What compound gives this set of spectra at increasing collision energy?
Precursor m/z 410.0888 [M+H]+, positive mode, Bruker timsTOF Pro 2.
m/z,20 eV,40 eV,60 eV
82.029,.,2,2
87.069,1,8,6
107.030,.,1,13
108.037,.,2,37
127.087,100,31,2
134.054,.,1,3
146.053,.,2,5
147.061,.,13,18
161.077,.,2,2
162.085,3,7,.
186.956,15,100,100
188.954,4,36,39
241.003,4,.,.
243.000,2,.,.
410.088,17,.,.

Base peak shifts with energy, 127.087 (C6H11N2O+) first, then 186.956 (C7H5BrF+) at the top of the ramp.
FRAGMENTS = 186.956 C7H5BrF+, 127.087 C6H11N2O+
FORMULA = C18H21BrFN3O2
NAME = N-[1-(3-bromo-5-fluorophenyl)-2-cyclopropylethyl]-5-[(dimethylamino)methyl]-1,2-oxazole-3-carboxamide
SMILES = CN(C)Cc1cc(C(=O)NC(CC2CC2)c2cc(F)cc(Br)c2)no1
